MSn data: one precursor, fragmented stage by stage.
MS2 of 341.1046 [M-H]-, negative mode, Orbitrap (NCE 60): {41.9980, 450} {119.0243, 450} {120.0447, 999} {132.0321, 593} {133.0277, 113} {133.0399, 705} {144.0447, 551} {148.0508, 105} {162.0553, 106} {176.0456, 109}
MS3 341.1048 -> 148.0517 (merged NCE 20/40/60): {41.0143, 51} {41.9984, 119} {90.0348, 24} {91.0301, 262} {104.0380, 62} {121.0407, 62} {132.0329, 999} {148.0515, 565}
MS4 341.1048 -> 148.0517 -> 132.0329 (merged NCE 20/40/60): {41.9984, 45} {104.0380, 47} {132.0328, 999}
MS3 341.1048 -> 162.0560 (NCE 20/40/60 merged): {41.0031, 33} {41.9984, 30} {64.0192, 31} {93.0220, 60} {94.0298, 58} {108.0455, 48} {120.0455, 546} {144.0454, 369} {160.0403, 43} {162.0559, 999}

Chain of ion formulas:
C17H14FN4O3- -(C10H8FNO2)-> C7H6N3O- -(H2N)-> C7H4N2O-
1. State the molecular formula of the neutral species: C17H15FN4O3
2. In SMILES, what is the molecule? n1nc(C)oc1-c1ccc(=O)n(CC(=O)Nc2cc(C)ccc2F)c1
3. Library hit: N-(2-FLUORO-5-METHYLPHENYL)-2-[5-(5-METHYL-1,3,4-OXADIAZOL-2-YL)-2-OXO-1,2-DIHYDROPYRIDIN-1-YL]ACETAMIDE
